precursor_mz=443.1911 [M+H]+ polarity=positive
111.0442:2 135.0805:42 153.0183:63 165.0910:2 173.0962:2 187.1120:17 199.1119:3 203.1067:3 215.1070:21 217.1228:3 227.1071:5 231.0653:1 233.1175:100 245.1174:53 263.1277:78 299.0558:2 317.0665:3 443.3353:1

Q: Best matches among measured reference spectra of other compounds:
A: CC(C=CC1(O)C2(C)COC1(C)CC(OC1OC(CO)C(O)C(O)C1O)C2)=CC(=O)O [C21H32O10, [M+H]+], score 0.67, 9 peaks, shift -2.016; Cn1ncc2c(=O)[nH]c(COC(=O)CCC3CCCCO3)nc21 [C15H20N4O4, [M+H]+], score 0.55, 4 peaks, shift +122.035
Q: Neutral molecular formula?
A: C21H30O10
Q: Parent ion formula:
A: C21H31O10+
Q: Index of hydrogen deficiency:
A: 7
Q: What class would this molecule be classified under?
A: Lipids and lipid-like molecules > Prenol lipids > Sesquiterpenoids
Q: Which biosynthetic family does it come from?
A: Terpenoids / Apocarotenoids
Q: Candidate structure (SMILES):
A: CC(C=CC1(O)C(C)=CC(=O)CC1(C)COC1OC(CO)C(O)C(O)C1O)=CC(=O)O
Q: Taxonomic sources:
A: Persea americana
Q: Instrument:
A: Orbitrap ID-X
Q: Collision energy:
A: NCE 20%
